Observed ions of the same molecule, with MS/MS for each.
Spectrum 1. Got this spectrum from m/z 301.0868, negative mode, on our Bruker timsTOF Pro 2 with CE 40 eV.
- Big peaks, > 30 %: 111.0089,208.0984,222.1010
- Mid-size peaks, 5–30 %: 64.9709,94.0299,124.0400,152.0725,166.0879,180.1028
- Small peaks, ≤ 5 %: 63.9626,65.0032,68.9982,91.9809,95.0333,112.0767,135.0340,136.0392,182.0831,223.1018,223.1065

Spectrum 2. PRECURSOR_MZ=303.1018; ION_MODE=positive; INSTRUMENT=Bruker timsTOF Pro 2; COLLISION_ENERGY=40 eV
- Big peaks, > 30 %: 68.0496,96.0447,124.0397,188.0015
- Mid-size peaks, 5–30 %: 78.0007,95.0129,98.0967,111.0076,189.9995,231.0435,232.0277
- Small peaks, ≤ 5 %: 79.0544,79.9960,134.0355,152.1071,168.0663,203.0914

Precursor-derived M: 302.0941 from 301.0868 as [M-H]-; 302.0945 from 303.1018 as [M+H]+.
FORMULA: C12H18N2O5S
FRAGMENTS: from the [M+H]+ precursor, 188.0015 C6H6NO4S+; 124.0397 C6H6NO2+; 96.0447 C5H6NO+; 78.0007 CH4NOS+; 68.0496 C4H6N+
SMILES: CCC1CN(C(=O)c2ccc(S(=O)(=O)NC)o2)CCO1
